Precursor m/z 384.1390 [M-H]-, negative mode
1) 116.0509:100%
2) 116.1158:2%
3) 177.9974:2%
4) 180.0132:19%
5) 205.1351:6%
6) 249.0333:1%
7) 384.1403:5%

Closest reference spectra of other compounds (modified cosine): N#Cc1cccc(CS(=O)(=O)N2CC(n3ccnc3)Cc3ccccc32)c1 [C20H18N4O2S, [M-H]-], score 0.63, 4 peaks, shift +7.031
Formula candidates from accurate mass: C20H23N3O3S (+0.7 ppm), C15H24ClN7OS (+2.9 ppm), C14H24N7O2PS (+3.4 ppm), C10H24ClF4N7S (+6.3 ppm), C19H26Cl2FN3 (-6.5 ppm); 103 CHNOPSFCl formulas within 10 ppm
Which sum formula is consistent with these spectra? C20H23N3O3S
The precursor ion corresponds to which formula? C20H22N3O3S-
Top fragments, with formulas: 205.1351 C12H17N2O-, 180.0132 C8H6NO2S-, 116.0509 C8H6N-
Contained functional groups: amide; nitrile; sulfonamide; benzene ring
Proposed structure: Cc1cc(C)c(NC(=O)CN(C)S(=O)(=O)Cc2ccc(C#N)cc2)c(C)c1
Annotated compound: 2-[N-methyl(4-cyanophenyl)methanesulfonamido]-N-(2,4,6-trimethylphenyl)acetamide
MS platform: Bruker timsTOF Pro 2
CE: 20 eV
Collision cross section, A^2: 192.5
